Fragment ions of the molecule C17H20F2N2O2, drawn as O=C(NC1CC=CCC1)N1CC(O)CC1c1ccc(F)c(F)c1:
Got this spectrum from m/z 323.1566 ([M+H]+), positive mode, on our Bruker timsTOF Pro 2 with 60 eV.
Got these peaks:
mz,intensity
68.050,5
77.039,8
79.055,22
81.070,26
86.060,6
101.038,11
115.054,27
125.040,11
127.036,22
133.045,3
139.036,4
140.031,3
141.051,9
145.045,79
153.051,4
163.036,2
164.044,100
173.052,5
180.062,2
191.042,2
